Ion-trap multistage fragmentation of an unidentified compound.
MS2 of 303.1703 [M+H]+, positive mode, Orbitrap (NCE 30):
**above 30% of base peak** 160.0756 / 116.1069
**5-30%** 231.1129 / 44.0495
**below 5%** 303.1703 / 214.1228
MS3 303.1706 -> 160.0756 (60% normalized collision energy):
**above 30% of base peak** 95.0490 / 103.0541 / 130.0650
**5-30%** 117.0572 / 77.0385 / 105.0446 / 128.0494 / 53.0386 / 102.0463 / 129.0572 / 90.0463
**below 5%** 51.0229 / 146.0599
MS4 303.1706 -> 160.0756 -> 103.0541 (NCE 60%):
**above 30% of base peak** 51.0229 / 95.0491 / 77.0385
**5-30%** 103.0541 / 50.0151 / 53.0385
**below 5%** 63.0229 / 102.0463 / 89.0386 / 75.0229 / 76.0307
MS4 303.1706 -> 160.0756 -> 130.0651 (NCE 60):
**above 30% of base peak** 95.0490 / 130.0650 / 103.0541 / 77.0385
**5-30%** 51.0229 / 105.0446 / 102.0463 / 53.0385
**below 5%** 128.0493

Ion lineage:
C17H23N2O3+ -(C7H13NO2)-> C10H10NO+ -(C2H3NO)-> C8H7+
C17H23N2O3+ -(C7H13NO2)-> C10H10NO+ -(CH2O)-> C9H8N+
1. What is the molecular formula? C17H22N2O3
2. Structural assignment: COc1cccc2[nH]cc(CC(=O)N3CCOCC3(C)C)c12
